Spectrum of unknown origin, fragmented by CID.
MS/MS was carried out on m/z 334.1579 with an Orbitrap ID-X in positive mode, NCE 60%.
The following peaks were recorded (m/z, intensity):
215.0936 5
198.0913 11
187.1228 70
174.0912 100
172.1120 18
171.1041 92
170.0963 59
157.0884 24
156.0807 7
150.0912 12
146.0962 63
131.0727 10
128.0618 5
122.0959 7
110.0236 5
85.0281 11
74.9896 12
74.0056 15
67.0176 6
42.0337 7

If [M+H]+ is correct, the neutral compound is 334.1579 - 1.0073 = 333.1506 Da.
The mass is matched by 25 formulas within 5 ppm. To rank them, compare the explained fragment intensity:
C17H23N3O2S -1.4 ppm, 100%
C10H20FN9OS +3.2 ppm, 96%
C8H25FN7O2PS -1.8 ppm, 90%
C8H22F2N7O3P +4.9 ppm, 85%
C19H24ClNO2 +3.2 ppm, 82%
Anyone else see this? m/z 85.0281 fits C4H5O2+ from C17H23N3O2S but nothing from C10H20FN9OS.
Assigned: C17H23N3O2S; ppm error -1.4; rings + double bonds 8.
Assign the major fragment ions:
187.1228 C12H15N2+, loss of C5H9NO2S
172.1120 C12H14N+, loss of C5H10N2O2S
171.1041 C12H13N+, loss of C5H11N2O2S
170.0963 C12H12N+, loss of C5H12N2O2S
74.0056 C2H4NS+, loss of C15H20N2O2
Bond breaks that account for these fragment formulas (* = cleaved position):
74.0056 *N=C(*)SC
Identity: ethyl 4-[4-(dimethylamino)phenyl]-6-methyl-2-(methylsulfanyl)-1,4-dihydropyrimidine-5-carboxylate, C17H23N3O2S, structure c1cc(C2N=C(SC)NC(C)=C2C(=O)OCC)ccc1N(C)C.
